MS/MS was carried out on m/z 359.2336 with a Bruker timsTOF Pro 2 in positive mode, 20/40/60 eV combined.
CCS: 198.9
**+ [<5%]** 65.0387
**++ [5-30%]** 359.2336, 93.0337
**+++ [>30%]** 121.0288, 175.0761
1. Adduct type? [M+H]+
2. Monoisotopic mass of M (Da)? 358.2256
3. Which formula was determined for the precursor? C21H31N2O3+
4. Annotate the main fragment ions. 175.0761 C11H11O2+, 121.0288 C7H5O2+, 93.0337 C6H5O+
5. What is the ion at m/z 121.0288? C7H5O2+
6. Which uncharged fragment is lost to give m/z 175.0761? C10H20N2O
7. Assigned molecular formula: C21H30N2O3
8. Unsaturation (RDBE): 8
9. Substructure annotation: amide, tertiary amine, benzene ring, piperazine
10. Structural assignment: CC1CN(C2CCOCC2)CCN1C(=O)c1ccc(OCC2CC2)cc1
